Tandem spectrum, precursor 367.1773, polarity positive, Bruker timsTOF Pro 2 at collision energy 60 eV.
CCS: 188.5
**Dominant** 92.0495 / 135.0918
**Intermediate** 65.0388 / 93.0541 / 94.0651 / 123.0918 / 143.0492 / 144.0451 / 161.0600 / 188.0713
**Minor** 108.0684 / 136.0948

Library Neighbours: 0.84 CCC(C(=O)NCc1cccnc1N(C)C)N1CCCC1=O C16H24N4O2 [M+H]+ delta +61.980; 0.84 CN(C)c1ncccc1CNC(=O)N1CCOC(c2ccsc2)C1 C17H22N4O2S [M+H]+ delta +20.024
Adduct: [M+H]+
Neutral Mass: 366.1692
Candidate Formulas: C17H29ClF2N2S (-2.1 ppm), C20H22N4O3 (+2.3 ppm), C16H26F3N2O2P (+4.4 ppm), C18H32Cl2O3 (-7.7 ppm); 62 CHNOPSFCl formulas within 10 ppm
Formula: C20H22N4O3
Smiles: c1cnc(N(C)C)c(CNC(=O)C(C)N2C(=O)c3ccc(C)cc3C2=O)c1
